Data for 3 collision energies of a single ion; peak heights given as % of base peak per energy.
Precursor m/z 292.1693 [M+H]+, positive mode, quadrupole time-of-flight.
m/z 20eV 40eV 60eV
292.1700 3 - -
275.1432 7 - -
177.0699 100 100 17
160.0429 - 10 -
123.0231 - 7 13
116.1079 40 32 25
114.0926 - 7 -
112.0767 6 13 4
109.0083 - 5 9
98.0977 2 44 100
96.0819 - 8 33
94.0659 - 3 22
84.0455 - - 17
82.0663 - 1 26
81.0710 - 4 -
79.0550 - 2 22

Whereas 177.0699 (C6H13N2O2S+) is the most intense fragment under gentle conditions, 98.0977 (C6H12N+) prevails under harsh ones.
Major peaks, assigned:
177.0699 C6H13N2O2S+; 116.1079 C6H14NO+; 112.0767 C6H10NO+; 98.0977 C6H12N+; 96.0819 C6H10N+; 94.0659 C6H8N+; 84.0455 C4H6NO+; 82.0663 C5H8N+
What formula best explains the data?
C12H25N3O3S
Structure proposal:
C1CC(N)CC(C)N1S(=O)(=O)N1CC(C)OC(C)C1
Identify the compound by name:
1-[(2,6-dimethylmorpholin-4-yl)sulfonyl]-2-methylpiperidin-4-amine
